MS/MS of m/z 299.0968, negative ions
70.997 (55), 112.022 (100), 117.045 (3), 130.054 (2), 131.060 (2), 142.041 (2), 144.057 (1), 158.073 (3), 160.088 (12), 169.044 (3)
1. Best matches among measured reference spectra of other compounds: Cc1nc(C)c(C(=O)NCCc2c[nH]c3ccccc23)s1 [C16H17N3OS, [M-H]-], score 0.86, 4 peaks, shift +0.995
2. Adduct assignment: [M-H]-
3. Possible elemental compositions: C15H16N4OS (-1.4 ppm), C14H20O5S (+3.1 ppm), C7H15ClF2N8O (+5.1 ppm), C11H24O5S2 (-8.1 ppm); 40 CHNOPSFCl formulas within 10 ppm
4. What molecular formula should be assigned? C15H16N4OS
5. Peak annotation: 160.088 C9H10N3-, 117.045 C7H5N2-, 112.022 C5H6NS-
6. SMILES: Cc1nc(C)c(C(=O)N(C)Cc2nc3ccccc3[nH]2)s1
7. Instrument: Bruker timsTOF Pro 2
8. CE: 40 eV
9. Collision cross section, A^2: 173.4
